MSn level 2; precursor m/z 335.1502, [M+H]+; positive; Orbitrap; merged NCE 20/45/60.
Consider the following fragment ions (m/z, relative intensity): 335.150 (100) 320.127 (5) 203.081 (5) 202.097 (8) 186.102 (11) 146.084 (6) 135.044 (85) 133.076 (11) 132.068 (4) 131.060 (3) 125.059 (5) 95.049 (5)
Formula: C19H18N4O2
Smiles: COc1ccc(-c2nc(CCn3c(C)nc4ccccc43)no2)cc1
